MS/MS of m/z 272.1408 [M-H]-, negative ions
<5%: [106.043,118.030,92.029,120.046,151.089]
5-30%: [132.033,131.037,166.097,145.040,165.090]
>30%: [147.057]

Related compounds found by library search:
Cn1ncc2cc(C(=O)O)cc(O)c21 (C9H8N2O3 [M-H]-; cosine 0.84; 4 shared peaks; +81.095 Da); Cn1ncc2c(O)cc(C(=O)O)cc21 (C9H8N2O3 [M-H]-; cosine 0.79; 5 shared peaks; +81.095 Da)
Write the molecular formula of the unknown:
C15H19N3O2
PRECURSOR_FORMULA:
C15H18N3O2-
What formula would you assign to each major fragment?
166.097 C8H12N3O-; 147.057 C8H7N2O-; 132.033 C7H4N2O-; 106.043 C5H4N3-
How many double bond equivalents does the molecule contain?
8
Predicted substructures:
phenol; benzene ring
What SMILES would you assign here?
Oc1cccc(CNc2nnc(C3CCCCC3)o2)c1
Instrument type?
Bruker timsTOF Pro 2
CE:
40 eV
Collision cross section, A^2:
177.0
